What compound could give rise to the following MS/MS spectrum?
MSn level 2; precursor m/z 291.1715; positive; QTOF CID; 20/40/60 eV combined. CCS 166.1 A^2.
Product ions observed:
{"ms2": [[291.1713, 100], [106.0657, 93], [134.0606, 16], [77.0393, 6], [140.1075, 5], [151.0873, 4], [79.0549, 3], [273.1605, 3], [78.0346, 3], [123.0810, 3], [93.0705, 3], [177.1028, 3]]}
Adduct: [M+H]+
Formula: C16H22N2O3
Smiles: O=C(CCc1ccncc1)NC1CC(O)C12CCOCC2
